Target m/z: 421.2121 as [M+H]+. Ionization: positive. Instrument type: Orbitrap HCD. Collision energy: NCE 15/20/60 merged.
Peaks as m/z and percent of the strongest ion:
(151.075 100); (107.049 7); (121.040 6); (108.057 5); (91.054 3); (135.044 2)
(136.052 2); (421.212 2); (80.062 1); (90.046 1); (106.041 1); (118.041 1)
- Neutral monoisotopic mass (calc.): 420.2049
- Formula, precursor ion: C25H29N2O4+
- Fragmentation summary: 151.075 C9H11O2+; 121.040 C6H5N2O+; 107.049 C7H7O+
- Peak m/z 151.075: C9H11O2+
- What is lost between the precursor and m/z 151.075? C16H18N2O2
- Which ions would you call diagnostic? 107.049 = hydroxybenzyl; 91.054 = benzyl/tropylium
- Anyone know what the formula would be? C25H28N2O4
- Ring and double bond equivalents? 13
- What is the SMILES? COc1ccc(CN(C(=O)c2ccc(OCC(C)C)cc2)c2ccccn2)cc1OC
